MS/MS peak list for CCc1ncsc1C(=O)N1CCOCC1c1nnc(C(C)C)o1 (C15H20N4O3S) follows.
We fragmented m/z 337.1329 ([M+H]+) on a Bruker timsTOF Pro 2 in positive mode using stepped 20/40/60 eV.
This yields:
85.0109 16
112.0223 9 C5H6NS+
140.0174 100 C6H6NOS+
142.0141 5
183.0226 3 C7H7N2O2S+
225.0696 5 C10H13N2O2S+
337.1334 11 C15H21N4O3S+
CCS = 183.2
